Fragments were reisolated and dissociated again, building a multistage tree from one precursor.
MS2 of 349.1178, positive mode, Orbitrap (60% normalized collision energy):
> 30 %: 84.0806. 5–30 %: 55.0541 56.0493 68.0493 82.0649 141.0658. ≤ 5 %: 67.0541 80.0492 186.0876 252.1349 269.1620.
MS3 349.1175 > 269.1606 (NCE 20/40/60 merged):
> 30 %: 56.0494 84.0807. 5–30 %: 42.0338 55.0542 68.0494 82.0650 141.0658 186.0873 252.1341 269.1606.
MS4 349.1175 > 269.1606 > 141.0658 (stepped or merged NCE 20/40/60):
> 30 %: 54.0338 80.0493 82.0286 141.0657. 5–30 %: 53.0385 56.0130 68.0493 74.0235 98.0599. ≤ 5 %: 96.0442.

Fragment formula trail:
C12H21N4O6S+ -(O3S)-> C12H21N4O3+ -(C6H12N2O)-> C6H9N2O2+
{"adduct": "[M+H]+", "formula": "C12H20N4O6S", "class": "Organic acids and derivatives / Carboxylic acids and derivatives", "smiles": "O=C(NC1CCNCC1)C1CCC2CN1C(=O)N2OS(=O)(=O)O", "name": "Relebactam"}
